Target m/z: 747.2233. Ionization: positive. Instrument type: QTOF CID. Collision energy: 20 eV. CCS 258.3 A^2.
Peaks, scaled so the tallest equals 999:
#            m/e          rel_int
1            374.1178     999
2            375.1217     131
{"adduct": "[2M+H]+", "formula": "C18H19N3O4S", "precursor_ion": "C36H39N6O8S2+"}
